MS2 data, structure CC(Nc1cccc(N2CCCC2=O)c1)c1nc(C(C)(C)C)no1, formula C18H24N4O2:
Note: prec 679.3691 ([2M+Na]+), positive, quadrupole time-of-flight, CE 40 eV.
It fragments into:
BEGIN PEAKS
199.087 ... 2%
203.115 ... 6%
225.100 ... 11%
351.180 ... 100%
END PEAKS
CCS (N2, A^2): 253.2
